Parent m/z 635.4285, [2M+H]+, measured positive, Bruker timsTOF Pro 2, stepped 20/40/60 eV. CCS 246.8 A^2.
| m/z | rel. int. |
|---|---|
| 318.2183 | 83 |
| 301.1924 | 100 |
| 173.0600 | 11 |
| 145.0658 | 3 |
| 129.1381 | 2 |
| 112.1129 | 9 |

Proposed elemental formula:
C18H27N3O2
Formula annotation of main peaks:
318.2183 C18H28N3O2+; 301.1924 C18H25N2O2+; 173.0600 C11H9O2+; 112.1129 C7H14N+
Substructures:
amide, methoxy, primary amine, secondary amine, benzene ring, piperidine
Give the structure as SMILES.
COc1cccc2c1CCC2(N)C(=O)NCCC1CCNCC1
